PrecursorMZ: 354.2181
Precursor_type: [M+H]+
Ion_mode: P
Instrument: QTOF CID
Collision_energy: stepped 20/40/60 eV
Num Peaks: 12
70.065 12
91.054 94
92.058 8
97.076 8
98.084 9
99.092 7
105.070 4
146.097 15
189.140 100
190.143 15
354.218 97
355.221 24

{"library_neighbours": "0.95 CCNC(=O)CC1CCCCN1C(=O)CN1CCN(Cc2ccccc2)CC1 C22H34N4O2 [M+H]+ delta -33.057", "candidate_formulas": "C21H27N3O2 (+1.4 ppm), C15H29F2N3O4 (-5.1 ppm), C10H27N9O5 (-7.6 ppm); 32 CHNOPSFCl formulas within 10 ppm", "formula": "C21H27N3O2", "fragments": "189.140 C12H17N2+, 146.097 C10H12N+, 91.054 C7H7+", "diagnostic_ions": "91.054 = benzyl/tropylium", "rdbe": "10", "groups": "amide, tertiary amine, benzene ring, piperazine", "smiles": "CCOc1ccccc1NC(=O)CN1CCN(Cc2ccccc2)CC1"}
